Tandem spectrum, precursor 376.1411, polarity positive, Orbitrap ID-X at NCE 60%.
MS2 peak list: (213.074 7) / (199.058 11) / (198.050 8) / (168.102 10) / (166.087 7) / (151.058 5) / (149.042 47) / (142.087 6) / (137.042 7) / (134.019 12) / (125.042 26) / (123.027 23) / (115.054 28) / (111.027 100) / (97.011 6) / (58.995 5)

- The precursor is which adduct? [M+H]+
- What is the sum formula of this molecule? C20H25NO2S2
- Formula, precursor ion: C20H26NO2S2+
- Substructures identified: carboxylic acid, tertiary amine, piperidine, thiophene
- Tentative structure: C1CCC(C(=O)O)CN1CCC=C(c1sccc1C)c1sccc1C
- Which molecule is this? tiagabine
